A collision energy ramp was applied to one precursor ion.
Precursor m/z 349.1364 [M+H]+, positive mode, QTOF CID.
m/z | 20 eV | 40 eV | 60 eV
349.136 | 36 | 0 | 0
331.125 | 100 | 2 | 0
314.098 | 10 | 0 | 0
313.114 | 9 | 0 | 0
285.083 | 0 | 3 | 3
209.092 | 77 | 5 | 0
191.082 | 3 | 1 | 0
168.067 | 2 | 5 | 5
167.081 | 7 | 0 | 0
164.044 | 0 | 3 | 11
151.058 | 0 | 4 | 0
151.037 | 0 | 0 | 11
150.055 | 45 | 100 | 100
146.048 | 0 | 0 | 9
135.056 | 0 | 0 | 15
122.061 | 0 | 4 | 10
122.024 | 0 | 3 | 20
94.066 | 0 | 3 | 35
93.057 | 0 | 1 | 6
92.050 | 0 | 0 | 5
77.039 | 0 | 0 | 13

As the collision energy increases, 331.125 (C18H17F2N2O2+) gives way to 150.055 (C8H8NO2+) as the dominant ion.
So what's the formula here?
C18H18F2N2O3
Structural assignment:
O=C(c1coc(C2CCC2)n1)N1CC(O)CC1c1cc(F)ccc1F
